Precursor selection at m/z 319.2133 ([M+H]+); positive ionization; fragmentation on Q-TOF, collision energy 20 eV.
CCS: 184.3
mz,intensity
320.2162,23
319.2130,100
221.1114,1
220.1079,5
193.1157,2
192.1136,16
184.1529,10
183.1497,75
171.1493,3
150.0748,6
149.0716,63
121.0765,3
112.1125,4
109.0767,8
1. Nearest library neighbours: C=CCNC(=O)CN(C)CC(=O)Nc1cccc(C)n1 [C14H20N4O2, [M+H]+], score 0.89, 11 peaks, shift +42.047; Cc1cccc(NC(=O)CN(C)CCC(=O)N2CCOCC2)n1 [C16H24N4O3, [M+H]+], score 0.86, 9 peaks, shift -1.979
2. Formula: C17H26N4O2
3. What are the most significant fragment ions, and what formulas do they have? 220.1079 C11H14N3O2+, 192.1136 C10H14N3O+, 183.1497 C10H19N2O+, 149.0716 C8H9N2O+, 109.0767 C6H9N2+
4. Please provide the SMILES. O=C(CN(C)CC(=O)Nc1cccc(C)n1)NC1CCCCC1
